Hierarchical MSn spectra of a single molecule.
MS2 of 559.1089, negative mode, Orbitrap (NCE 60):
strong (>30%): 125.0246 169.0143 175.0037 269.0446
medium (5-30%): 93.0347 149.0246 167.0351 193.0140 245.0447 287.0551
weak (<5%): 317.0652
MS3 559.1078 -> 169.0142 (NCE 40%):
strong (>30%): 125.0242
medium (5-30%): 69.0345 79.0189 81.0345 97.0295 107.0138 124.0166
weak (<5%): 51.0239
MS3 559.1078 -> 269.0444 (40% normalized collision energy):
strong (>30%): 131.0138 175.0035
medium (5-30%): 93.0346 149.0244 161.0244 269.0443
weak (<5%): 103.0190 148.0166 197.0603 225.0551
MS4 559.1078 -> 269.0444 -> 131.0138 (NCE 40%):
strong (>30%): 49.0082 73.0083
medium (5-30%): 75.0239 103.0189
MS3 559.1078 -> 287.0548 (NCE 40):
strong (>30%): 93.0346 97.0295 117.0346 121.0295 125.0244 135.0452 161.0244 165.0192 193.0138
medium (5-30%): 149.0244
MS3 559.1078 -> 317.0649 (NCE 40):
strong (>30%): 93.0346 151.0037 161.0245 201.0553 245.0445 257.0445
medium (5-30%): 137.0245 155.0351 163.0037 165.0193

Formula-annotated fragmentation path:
C26H23O14- -(C19H18O9)-> C7H5O5-
C26H23O14- -(C11H14O9)-> C15H9O5- -(C7H6O3)-> C8H3O2-
C26H23O14- -(C11H12O8)-> C15H11O6-
C26H23O14- -(C10H10O7)-> C16H13O7-
Question: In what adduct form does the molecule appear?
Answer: [M-H]-
Question: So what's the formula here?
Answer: C26H24O14
Question: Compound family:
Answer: Organooxygen compounds / Carbohydrates and carbohydrate conjugates
Question: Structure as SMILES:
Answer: O=C(OC1C(c2c(O)cc(O)c(C(=O)c3ccc(O)cc3)c2O)OC(CO)C(O)C1O)c1cc(O)c(O)c(O)c1
